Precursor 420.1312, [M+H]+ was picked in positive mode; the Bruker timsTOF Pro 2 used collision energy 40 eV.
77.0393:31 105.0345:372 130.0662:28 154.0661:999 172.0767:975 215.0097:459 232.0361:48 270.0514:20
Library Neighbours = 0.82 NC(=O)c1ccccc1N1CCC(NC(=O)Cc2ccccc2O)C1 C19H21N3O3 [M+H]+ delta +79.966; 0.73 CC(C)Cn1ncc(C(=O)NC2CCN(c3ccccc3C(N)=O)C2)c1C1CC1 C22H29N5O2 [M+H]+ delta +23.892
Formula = C19H19F2N5O2S
Groups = amide; aniline nitrogen; benzene ring; pyrrolidine; thiophene; pyrazole
Smiles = Cn1nc(C(F)F)c2cc(C(=O)NC3CCN(c4ccccc4C(N)=O)C3)sc21
